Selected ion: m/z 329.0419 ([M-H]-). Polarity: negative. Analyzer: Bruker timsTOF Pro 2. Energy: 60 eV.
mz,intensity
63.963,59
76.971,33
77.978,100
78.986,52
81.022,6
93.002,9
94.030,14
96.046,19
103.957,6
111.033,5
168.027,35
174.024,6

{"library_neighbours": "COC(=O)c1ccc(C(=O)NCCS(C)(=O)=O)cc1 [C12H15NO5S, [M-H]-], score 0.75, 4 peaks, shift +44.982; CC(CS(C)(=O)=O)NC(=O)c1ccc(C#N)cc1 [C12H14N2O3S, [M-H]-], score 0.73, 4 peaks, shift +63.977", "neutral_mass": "330.0486", "formula": "C13H12F2N2O4S", "fragments": "168.027 C8H4F2NO-; 78.986 CH3O2S-; 77.978 CH2O2S-; 76.971 CHO2S-; 63.963 O2S-", "smiles": "Cc1cc(CS(=O)(=O)CC(=O)Nc2ccc(F)cc2F)on1", "name": "N-(2,4-difluorophenyl)-2-[(3-methyl-1,2-oxazol-5-yl)methanesulfonyl]acetamide"}
